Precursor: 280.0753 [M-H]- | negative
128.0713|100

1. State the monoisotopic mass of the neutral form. 281.0819
2. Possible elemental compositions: C14H16ClNO3 (+2.5 ppm), C12H12F5NO (-4.7 ppm), C8H11N9OS (+6.6 ppm), C9H16ClF4NO2 (+7.1 ppm); 35 CHNOPSFCl formulas within 10 ppm
3. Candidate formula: C14H16ClNO3
4. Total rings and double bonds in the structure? 7
5. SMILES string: CC(C(=O)O)N(C(=O)Cc1ccc(Cl)cc1)C1CC1
6. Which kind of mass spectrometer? Bruker timsTOF Pro 2
7. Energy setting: 20 eV
8. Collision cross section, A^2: 236.6
